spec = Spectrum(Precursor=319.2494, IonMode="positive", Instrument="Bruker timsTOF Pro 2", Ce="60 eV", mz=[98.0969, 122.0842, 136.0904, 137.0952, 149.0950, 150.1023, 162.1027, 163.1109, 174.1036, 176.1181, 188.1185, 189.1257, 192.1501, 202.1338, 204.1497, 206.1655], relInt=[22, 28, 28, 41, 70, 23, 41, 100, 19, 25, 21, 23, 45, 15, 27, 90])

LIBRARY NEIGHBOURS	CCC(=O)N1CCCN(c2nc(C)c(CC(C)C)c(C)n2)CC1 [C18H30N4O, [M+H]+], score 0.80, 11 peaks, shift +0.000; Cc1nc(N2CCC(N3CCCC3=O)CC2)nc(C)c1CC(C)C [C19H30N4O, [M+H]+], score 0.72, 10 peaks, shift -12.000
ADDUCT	[M+H]+
FORMULA	C18H30N4O
PRECURSOR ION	C18H31N4O+
GROUPS	amide, piperidine, pyrimidine
NAME	N-({1-[4,6-dimethyl-5-(2-methylpropyl)pyrimidin-2-yl]piperidin-3-yl}methyl)acetamide
SMILES	c1(C)nc(N2CCCC(CNC(C)=O)C2)nc(C)c1CC(C)C
